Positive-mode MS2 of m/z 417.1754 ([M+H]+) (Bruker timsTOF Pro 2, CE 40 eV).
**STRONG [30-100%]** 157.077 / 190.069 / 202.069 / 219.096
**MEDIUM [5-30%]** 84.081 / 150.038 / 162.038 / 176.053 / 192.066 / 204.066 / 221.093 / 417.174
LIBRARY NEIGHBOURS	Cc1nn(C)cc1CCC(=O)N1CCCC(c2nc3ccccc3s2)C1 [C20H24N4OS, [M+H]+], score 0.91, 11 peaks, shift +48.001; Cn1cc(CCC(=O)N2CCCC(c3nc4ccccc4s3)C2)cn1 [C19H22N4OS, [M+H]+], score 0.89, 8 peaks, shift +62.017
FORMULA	C24H24N4OS
SMILES	O=C(CCc1cnn(-c2ccccc2)c1)N1CCCC(c2nc3ccccc3s2)C1
